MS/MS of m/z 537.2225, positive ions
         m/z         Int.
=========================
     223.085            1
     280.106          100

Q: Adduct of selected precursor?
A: [2M+Na]+
Q: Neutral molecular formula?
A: C14H15N3O2
Q: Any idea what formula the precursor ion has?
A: C28H30N6NaO4+
Q: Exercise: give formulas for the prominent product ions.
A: 280.106 C14H15N3NaO2+
Q: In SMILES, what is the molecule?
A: Cc1nnc(-c2ccccc2C(=O)N2CCCC2)o1
Q: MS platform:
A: Bruker timsTOF Pro 2
Q: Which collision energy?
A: 40 eV
Q: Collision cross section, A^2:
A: 226.4
